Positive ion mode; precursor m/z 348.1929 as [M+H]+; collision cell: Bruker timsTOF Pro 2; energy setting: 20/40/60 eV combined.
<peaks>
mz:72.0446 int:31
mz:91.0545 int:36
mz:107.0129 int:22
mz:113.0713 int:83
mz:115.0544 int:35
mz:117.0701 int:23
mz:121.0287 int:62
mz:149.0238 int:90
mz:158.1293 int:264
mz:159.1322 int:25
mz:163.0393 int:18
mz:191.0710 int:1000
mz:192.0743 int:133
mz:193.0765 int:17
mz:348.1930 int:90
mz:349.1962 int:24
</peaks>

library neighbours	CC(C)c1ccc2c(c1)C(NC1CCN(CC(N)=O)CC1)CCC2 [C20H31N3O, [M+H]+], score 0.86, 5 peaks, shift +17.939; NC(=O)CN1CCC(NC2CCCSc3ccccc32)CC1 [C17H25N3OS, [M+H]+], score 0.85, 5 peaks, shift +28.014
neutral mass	347.1845
formula	C18H25N3O4
precursor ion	C18H26N3O4+
diagnostic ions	91.0545 = benzyl/tropylium
groups	amide; phenol; urea; benzene ring; piperazine
smiles	CN(C)C(=O)N1CCN(C(=O)c2ccc3c(c2O)OC(C)(C)C3)CC1
